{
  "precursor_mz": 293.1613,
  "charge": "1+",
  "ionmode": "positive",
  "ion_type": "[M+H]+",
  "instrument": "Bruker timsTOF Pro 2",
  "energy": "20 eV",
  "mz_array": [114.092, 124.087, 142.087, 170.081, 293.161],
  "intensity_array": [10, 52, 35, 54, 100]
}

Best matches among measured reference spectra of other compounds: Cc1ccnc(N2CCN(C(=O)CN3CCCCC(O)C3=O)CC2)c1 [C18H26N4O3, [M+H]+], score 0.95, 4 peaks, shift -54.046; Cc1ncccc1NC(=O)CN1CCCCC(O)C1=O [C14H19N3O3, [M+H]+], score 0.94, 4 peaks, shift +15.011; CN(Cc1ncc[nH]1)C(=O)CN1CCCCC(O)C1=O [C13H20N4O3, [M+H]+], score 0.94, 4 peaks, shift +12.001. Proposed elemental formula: C14H20N4O3. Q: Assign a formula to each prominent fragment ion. 170.081 C8H12NO3+; 142.087 C7H12NO2+; 124.087 C6H10N3+; 114.092 C6H12NO+. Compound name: 3-hydroxy-1-(2-{5H,6H,7H,8H-imidazo[1,2-a]pyrazin-7-yl}-2-oxoethyl)azepan-2-one. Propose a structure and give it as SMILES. O=C(CN1CCCCC(O)C1=O)N1CCn2ccnc2C1.
